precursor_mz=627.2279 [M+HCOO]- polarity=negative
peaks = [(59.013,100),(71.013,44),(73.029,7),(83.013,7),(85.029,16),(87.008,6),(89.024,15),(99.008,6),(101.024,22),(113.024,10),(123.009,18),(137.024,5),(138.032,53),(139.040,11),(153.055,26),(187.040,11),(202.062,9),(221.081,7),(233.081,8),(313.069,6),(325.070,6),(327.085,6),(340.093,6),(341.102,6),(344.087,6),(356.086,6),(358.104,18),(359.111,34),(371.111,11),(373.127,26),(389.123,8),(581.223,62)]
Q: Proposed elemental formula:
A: C28H38O13
Q: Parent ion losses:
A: CH2O2 (formic acid from the adduct) to 581.223
Q: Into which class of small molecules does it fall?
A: Lignans, neolignans and related compounds > Lignan glycosides
Q: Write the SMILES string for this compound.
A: COc1cc(C2c3c(cc(OC)c(O)c3OC)CC(COC3OC(CO)C(O)C(O)C3O)C2CO)cc(OC)c1O
Q: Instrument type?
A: Orbitrap ID-X
Q: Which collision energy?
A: merged NCE 15/20/60
